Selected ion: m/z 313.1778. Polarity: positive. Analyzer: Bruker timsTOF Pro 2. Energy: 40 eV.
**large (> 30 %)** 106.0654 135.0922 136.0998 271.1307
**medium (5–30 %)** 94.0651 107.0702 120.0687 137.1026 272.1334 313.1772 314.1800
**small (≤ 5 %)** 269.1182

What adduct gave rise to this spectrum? [M+H]+. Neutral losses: C3H6 (propene) to 271.1307. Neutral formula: C16H20N6O. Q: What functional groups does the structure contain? aniline nitrogen; pyridine; pyrazole; pyrimidine. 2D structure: CC(C)n1ncc2c(=O)n(Cc3ccnc(N(C)C)c3)cnc21.
